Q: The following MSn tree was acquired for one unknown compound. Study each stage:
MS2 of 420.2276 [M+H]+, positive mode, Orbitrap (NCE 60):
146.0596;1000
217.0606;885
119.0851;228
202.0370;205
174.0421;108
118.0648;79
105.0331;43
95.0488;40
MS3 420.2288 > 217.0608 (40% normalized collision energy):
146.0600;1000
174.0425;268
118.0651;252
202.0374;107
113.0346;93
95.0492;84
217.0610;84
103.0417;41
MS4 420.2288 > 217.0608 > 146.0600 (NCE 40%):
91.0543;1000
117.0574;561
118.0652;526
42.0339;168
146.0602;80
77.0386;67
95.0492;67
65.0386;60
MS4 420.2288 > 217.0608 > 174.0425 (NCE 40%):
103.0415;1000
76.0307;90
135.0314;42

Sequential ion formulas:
C25H30N3O3+ -(C14H21N)-> C11H9N2O3+ -(C2HNO2)-> C9H8NO+
C25H30N3O3+ -(C14H21N)-> C11H9N2O3+ -(C2H3O)-> C9H6N2O2+
- Write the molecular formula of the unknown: C25H29N3O3
- Give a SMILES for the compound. Cc1ccc(CC2CCN(C(=O)c3ccc(C4(C)NC(=O)NC4=O)cc3)CC2)cc1C
